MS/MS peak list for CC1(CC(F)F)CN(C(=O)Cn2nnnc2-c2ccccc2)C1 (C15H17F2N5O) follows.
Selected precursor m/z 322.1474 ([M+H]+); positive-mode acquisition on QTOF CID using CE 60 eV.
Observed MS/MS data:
m/z (Th)  I(rel)
-------------------
73.0461   11
77.0400   59
79.0554   31
81.0708   4
86.0411   3
94.0662   3
99.0613   19
100.0559  2
104.0503  100
106.0468  7
106.0664  4
118.0673  2
119.0676  4
120.0628  13
131.0607  2
148.0939  65
Collision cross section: 173.2
